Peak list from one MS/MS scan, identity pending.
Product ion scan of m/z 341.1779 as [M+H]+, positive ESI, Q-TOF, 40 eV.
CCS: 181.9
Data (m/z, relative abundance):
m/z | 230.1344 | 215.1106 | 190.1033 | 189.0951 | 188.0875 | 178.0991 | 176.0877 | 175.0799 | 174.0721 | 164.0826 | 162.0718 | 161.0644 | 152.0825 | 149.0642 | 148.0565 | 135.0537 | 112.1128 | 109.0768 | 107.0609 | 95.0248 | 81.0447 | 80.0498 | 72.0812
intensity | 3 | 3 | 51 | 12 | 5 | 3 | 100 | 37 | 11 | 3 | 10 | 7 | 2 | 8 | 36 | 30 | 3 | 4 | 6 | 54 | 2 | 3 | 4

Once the [M+H]+ adduct is accounted for, M = 341.1779 - 1.0073 = 340.1706 Da.
Mass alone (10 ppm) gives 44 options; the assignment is C19H21FN4O, error +2.0 ppm, RDBE 11.
MS2 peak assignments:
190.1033 C12H13FN+, loss of C7H9N3O
189.0951 C12H12FN+, loss of C7H10N3O
176.0877 C11H11FN+, loss of C8H11N3O
175.0799 C11H10FN+, loss of C8H12N3O
174.0721 C11H9FN+, loss of C8H13N3O
162.0718 C10H9FN+, loss of C9H13N3O
161.0644 C10H8FN+, loss of C9H14N3O
107.0609 C6H7N2+, loss of C13H15FN2O
95.0248 C4H3N2O+, loss of C15H19FN2
Substructures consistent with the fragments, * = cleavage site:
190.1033 *CC(C)(C)c1c[nH]c2cc(F)ccc12
189.0951 *CC(C)(C)c1c[nH]c2cc(F)ccc12
176.0877 *C(C)(C)c1c[nH]c2cc(F)ccc12
175.0799 *C(C)(C)c1c[nH]c2cc(F)ccc12
This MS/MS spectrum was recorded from CC(C)(CNC(=O)c1ccnn1C1CC1)c1c[nH]c2cc(F)ccc12, which has the formula C19H21FN4O.
